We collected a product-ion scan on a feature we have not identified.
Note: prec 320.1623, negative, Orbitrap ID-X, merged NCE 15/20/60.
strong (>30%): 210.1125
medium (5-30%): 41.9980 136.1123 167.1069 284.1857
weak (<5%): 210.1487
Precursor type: [M+Cl]-
Losses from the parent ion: ClH (hydrogen chloride) to 284.1857
Determine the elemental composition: C15H27NO4
Rings/DBs: 3
Suggested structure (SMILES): C1CCCC(CCC(NC(=O)OC(C)(C)C)C(=O)O)C1
